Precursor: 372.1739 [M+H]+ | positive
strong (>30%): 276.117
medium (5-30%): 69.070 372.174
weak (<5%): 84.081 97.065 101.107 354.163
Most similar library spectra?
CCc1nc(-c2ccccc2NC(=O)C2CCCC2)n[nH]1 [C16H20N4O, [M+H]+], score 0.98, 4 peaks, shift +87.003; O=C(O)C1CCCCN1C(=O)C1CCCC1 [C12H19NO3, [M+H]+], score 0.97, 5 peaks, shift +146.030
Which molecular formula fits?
C20H25N3O2S
Note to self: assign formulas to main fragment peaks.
354.163 C20H24N3OS+; 276.117 C14H18N3OS+; 69.070 C5H9+
Molecular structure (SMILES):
c1(-c2nnc(C3CCN(C(=O)C4CCCC4)CC3)s2)ccccc1OC
MS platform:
Orbitrap ID-X
CE:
30% (normalized)
